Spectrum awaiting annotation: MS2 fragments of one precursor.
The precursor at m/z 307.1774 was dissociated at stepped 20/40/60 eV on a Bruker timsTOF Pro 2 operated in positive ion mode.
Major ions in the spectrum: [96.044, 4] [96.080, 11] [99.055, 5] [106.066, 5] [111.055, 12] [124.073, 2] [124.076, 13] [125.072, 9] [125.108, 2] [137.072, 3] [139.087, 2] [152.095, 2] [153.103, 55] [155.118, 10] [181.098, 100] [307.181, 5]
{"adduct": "[M+H]+", "neutral_mass": "306.1692", "precursor_ion": "C15H23N4O3+", "fragments": "181.098 C9H13N2O2+; 155.118 C8H15N2O+; 153.103 C8H13N2O+; 125.072 C6H9N2O+; 124.076 C7H10NO+; 111.055 C5H7N2O+; 106.066 C7H8N+; 96.080 C6H10N+", "formula": "C15H22N4O3", "rdbe": "7", "groups": "lactam, urea, piperidine", "smiles": "C12CCCN(C(=O)Nc3c(C)noc3CC)C1CN(C)C2=O"}
